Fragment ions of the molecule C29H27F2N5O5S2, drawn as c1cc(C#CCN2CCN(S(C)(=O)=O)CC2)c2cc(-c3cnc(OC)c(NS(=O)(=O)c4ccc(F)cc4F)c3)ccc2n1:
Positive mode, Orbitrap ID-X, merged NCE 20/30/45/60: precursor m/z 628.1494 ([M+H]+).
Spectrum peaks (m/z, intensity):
over 30% at m/z 177.070 [C6H13N2O2S+], 205.076, 221.095, 222.103 [C14H12N3+], 229.076, 250.098, 251.106, 256.087, 288.114, 289.122, 372.183, 428.090.
